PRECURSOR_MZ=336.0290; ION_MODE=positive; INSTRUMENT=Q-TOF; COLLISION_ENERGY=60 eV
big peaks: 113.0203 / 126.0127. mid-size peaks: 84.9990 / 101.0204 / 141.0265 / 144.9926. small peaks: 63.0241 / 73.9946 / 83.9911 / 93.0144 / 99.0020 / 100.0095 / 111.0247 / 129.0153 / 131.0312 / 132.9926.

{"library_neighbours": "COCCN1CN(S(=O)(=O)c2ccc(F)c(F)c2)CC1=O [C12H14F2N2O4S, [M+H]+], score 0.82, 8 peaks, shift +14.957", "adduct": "[M+H]+", "candidate_formulas": "C13H15ClFNO2S2 (+0.1 ppm), C11H11F2N3O3S2 (+2.2 ppm), C10H13ClF3NO4S (+3.4 ppm), C14H2F5N5 (-3.9 ppm), C13H6FN3O7 (+8.2 ppm); 99 CHNOPSFCl formulas within 10 ppm", "formula": "C11H11F2N3O3S2", "groups": "methoxy; sulfonamide; benzene ring; aryl fluoride", "smiles": "COC(C)c1nsc(NS(=O)(=O)c2ccc(F)c(F)c2)n1"}
